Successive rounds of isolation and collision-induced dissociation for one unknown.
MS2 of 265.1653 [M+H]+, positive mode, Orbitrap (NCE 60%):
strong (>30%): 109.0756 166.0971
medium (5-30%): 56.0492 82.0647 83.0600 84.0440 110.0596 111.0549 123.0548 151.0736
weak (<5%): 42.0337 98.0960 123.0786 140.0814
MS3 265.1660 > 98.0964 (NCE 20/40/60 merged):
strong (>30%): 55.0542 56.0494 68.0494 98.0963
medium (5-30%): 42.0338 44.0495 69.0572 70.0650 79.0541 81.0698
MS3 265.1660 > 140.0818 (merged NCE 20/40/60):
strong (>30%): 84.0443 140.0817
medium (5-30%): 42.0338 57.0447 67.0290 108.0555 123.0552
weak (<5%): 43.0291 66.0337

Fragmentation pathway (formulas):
C13H21N4O2+ -(C7H9N3O2)-> C6H12N+
C13H21N4O2+ -(C7H11NO)-> C6H10N3O+
1. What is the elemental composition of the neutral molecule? C13H20N4O2
2. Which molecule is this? 4-(4-methoxy-6-methylpyrimidin-2-yl)-3-propylpiperazin-2-one
3. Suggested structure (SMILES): CCCC1C(=O)NCCN1c1nc(C)cc(OC)n1
